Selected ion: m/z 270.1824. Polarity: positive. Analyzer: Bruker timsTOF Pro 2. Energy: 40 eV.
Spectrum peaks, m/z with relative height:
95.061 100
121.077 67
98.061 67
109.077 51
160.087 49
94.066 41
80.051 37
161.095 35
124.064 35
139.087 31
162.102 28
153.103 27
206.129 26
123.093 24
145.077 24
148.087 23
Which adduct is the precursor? [M+H]+. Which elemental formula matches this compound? C13H23N3O3. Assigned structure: C(CN1CCOC(C)(c2cnn(C)c2)C1)(OC)OC.
